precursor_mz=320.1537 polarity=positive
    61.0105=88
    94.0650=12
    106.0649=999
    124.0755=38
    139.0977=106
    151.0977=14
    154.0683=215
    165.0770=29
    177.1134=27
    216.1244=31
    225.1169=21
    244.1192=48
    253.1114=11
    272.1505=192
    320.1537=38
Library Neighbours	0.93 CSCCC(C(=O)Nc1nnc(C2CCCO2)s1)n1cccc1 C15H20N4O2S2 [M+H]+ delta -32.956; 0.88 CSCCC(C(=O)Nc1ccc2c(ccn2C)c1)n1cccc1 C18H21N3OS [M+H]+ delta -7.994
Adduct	[M+H]+
Neutral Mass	319.1467
Candidate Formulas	C15H21N5OS (-0.8 ppm), C13H23FN3O3P (+1.0 ppm), C12H19F2N5O3 (+2.6 ppm), C17H22ClN3O (+4.0 ppm); 16 CHNOPSFCl formulas within 5 ppm
Formula	C15H21N5OS
Fragments	272.1505 C14H18N5O+; 154.0683 C8H12NS+; 106.0649 C7H8N+
Rdbe	8
Smiles	CSCCC(C(=O)Nc1n[nH]c(C2CCC2)n1)n1cccc1
Instrument	Orbitrap ID-X
Collision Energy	30% (normalized)
